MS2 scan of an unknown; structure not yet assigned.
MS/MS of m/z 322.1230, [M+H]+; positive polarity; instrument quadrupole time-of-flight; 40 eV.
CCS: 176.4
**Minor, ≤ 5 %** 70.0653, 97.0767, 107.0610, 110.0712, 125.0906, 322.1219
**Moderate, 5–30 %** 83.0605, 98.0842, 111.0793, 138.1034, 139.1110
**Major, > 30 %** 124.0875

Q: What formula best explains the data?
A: C15H19N3O3S
Q: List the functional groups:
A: aniline nitrogen; sulfonamide; benzene ring; pyrazole
Q: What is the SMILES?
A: CCn1nc(C)c(NS(=O)(=O)c2ccc3c(c2)CCO3)c1C
